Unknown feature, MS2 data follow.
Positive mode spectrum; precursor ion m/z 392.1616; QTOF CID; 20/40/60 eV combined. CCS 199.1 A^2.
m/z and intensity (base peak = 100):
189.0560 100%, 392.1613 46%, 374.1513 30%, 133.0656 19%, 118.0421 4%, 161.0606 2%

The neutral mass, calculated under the [M+H]+ assumption, is 392.1616 - 1.0073 = 391.1543 Da.
Mass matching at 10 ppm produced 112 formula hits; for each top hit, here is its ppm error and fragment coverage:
C19H22FN3O5 -0.1 ppm, 100%
C15H21N9O2S +1.1 ppm, 100%
C20H26NO5P -1.4 ppm, 100%
C21H26ClNO4 -1.8 ppm, 100%
C22H21N3O4 +2.9 ppm, 100%
Tie-break: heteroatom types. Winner C22H21N3O4 (+2.9 ppm, RDBE 14); runner-up C19H22FN3O5 needs more element kinds.
Observed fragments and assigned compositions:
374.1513 C22H20N3O3+, loss of water (H2O)
189.0560 C11H9O3+, loss of C11H13N3O
133.0656 C9H9O+, loss of C13H13N3O3
Fragment-to-structure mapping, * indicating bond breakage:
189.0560 *C(=O)c1oc2ccc(OC)cc2c1C
133.0656 *c1ccc2oc(*)c(C)c2c1
Conclusion: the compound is COc1ccc2oc(C(=O)Nc3c(C)n(C)n(-c4ccccc4)c3=O)c(C)c2c1, formula C22H21N3O4.
